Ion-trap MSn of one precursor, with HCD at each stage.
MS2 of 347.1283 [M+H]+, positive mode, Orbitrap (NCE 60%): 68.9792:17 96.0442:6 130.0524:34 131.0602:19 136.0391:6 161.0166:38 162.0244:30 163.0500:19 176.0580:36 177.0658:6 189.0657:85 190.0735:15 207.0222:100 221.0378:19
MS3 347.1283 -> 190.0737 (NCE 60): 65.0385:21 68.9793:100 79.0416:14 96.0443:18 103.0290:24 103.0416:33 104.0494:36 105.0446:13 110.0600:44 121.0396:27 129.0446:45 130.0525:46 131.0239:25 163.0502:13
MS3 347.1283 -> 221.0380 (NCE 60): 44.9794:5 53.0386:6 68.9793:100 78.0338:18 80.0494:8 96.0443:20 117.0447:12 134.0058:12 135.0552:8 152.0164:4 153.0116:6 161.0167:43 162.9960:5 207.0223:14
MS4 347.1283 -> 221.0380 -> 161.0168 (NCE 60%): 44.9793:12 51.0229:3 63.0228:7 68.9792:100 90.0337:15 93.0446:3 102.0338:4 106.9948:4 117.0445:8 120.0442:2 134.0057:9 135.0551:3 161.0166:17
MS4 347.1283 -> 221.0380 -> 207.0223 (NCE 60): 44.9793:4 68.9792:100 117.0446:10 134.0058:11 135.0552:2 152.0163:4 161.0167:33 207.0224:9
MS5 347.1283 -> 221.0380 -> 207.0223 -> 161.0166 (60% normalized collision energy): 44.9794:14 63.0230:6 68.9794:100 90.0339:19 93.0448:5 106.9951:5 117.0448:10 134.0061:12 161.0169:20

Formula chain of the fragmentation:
C15H19N6O2S+ -(C5H9N4S)-> C10H10N2O2+
C15H19N6O2S+ -(C5H10N4)-> C10H9N2O2S+ -(C2H4O2)-> C8H5N2S+
C15H19N6O2S+ -(C5H10N4)-> C10H9N2O2S+ -(CH2)-> C9H7N2O2S+ -(CH2O2)-> C8H5N2S+
Proposed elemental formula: C15H18N6O2S
Suggested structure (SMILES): COC(=O)c1cccn2cc(CSc3nnnn3C(C)(C)C)nc12
